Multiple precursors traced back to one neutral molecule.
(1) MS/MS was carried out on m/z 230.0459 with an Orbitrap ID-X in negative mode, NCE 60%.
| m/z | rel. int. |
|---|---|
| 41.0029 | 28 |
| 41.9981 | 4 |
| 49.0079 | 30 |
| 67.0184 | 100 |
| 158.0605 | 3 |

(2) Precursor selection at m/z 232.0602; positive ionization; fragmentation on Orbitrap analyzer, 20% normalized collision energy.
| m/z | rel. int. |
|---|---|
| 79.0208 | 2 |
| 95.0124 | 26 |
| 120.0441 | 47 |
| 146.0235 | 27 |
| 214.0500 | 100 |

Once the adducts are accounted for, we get 231.0532 from 230.0459 as [M-H]-, 231.0529 from 232.0602 as [M+H]+.
formula	C12H9NO4
fragments	from the [M+H]+ precursor, 214.0500 C12H8NO3+, 146.0235 C8H4NO2+, 120.0441 C7H6NO+, 95.0124 C5H3O2+
name	2-(furan-2-amido)benzoic acid
smiles	O=C(Nc1ccccc1C(=O)O)c1ccco1
